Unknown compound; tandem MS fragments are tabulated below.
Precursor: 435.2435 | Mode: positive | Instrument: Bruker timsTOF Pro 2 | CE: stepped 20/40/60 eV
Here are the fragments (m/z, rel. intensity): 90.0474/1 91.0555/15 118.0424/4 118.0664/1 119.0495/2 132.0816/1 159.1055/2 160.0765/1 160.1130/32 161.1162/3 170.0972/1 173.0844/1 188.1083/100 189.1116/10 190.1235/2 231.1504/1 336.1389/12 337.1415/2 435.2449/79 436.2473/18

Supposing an [M+H]+ ion, M works out to 435.2435 - 1.0073 = 434.2362 Da.
100 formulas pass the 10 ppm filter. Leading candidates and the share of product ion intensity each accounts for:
C19H35FN4O4S -0.2 ppm, 91%
C17H29F3N8O2 -0.8 ppm, 91%
C20H28F2N8O +1.9 ppm, 91%
C22H34N4O3S +2.4 ppm, 91%
Although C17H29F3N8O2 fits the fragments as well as C22H34N4O3S does, the formula is C22H34N4O3S (+2.4 ppm, RDBE 8).
So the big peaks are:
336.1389 C16H22N3O3S+, loss of C6H13N
188.1083 C12H14NO+, loss of C10H21N3O2S
160.1130 C11H14N+, loss of C11H21N3O3S
118.0424 C3H8N3S+, loss of C19H27NO3
91.0555 C7H7+, loss of C15H28N4O3S; benzyl/tropylium
Fragmentation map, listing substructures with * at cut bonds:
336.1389 *S(=O)(=O)N1CCN(Cc2ccc(C(=O)N3CCCC3)cc2)CC1
188.1083 *Cc1ccc(C(=O)N2CCCC2)cc1
91.0555 *Cc1ccc(*)cc1
So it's O=C(c1ccc(CN2CCN(S(=O)(=O)N3CCCCCC3)CC2)cc1)N1CCCC1, which fits C22H34N4O3S.
